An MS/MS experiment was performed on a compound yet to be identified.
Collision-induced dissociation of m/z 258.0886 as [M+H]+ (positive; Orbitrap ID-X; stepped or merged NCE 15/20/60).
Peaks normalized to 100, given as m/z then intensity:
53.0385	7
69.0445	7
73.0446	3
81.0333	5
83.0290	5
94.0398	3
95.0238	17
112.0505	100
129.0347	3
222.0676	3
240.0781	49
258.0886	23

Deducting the [M+H]+ adduct from the precursor gives 258.0886 - 1.0073 = 257.0813 Da.
We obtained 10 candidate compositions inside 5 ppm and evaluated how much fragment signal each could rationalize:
C10H12FN3O4 +0.5 ppm, 99%
C8H14F3N3OS +1.4 ppm, 87%
C6H17ClN5O2P +1.9 ppm, 34%
C13H11N3O3 +5.0 ppm, 93%
Fragment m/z 83.0290 (C5H4F+) is derivable from C10H12FN3O4 only; C13H11N3O3 lacks the atoms for it.
The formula C10H12FN3O4 best accounts for the observed fragments, at +0.5 ppm and RDBE 6.
Annotated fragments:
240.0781 C10H11FN3O3+, loss of water (H2O)
129.0347 C6H6FO2+, loss of C4H7N3O2
112.0505 C4H6N3O+, loss of C6H7FO3
95.0238 C4H3N2O+, loss of C6H10FNO3
83.0290 C5H4F+, loss of C5H9N3O4
81.0333 C5H5O+, loss of C5H8FN3O3
73.0446 C4H6F+, loss of C6H7N3O4
69.0445 C3H5N2+, loss of C7H8FNO4
Substructure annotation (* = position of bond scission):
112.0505 *n1ccc(N)nc1=O
95.0238 *c1ccn(*)c(=O)n1
Everything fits Nc1ccn(C2C(F)=C(CO)C(O)C2O)c(=O)n1, a C10H12FN3O4 molecule.
What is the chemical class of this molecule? Nucleoside and nucleotide analogues / Cyclopentyl nucleosides
